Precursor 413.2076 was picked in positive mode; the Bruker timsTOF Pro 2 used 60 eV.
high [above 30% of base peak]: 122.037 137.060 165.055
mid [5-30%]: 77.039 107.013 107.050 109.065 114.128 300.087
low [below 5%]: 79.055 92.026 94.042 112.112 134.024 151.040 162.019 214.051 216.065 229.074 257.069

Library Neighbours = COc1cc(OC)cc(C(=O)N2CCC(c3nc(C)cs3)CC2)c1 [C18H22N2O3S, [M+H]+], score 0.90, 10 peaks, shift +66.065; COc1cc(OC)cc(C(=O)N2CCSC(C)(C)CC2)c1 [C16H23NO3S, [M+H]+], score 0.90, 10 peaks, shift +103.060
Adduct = [M+H]+
Candidate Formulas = C17H34Cl2N4O3 (-1.1 ppm), C23H28N2O5 (+1.2 ppm), C18H29ClF4N4 (-3.3 ppm), C21H27F3N2O3 (+7.1 ppm); 104 CHNOPSFCl formulas within 10 ppm
Formula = C23H28N2O5
Diagnostic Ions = 77.039 = phenyl
Smiles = CCC1CCCN(C(=O)c2cc(NC(=O)c3cc(OC)cc(OC)c3)ccc2O)C1
Name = N-[3-(3-ethylpiperidine-1-carbonyl)-4-hydroxyphenyl]-3,5-dimethoxybenzamide
